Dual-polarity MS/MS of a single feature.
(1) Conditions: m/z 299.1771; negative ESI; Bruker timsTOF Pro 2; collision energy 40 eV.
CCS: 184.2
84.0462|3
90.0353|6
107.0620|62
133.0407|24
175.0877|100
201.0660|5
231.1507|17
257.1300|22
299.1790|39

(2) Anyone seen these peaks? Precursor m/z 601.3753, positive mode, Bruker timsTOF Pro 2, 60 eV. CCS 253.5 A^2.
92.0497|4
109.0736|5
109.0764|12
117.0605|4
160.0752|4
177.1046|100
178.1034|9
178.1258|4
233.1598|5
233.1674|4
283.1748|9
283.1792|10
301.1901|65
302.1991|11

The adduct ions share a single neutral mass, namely 300.1844 from 299.1771 as [M-H]-, 300.1840 from 601.3753 as [2M+H]+.
Formula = C18H24N2O2
Fragments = from the [M-H]- precursor, 257.1300 C15H17N2O2-; 231.1507 C14H19N2O-; 175.0877 C10H11N2O-; 133.0407 C7H5N2O-; 107.0620 C6H7N2-
Smiles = O=C(CC1CCCCC1)Nc1cccc(NC(=O)C2CC2)c1
Name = N-[3-(2-cyclohexylacetamido)phenyl]cyclopropanecarboxamide
